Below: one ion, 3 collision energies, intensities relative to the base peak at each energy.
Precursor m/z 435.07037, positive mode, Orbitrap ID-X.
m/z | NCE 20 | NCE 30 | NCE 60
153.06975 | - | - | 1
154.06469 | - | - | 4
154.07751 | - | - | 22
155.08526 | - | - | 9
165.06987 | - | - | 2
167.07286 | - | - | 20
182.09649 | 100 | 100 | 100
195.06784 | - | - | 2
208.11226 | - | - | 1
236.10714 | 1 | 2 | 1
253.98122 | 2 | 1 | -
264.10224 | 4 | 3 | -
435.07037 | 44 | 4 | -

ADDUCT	[M+H]+
FRAGMENTS	182.09649 C13H12N+; 167.07286 C12H9N+; 154.07751 C12H10+
FORMULA	C23H19BrN2O2
SMILES	O=C(Nc1ccccc1Br)C1CC(=O)N(c2ccc3c4c(cccc24)CC3)C1
